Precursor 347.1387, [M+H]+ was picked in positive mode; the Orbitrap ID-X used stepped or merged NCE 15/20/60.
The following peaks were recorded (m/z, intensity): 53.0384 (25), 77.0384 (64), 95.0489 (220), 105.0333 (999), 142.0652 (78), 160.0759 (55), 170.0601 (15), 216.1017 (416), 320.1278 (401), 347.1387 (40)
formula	C21H18N2O3
smiles	CCOC(=O)CC1(C#N)c2ccccc2C=CN1C(=O)c1ccccc1
name	ethyl(2-benzoyl-1-cyano-1,2-dihydro-1-isoquinolinyl)acetate
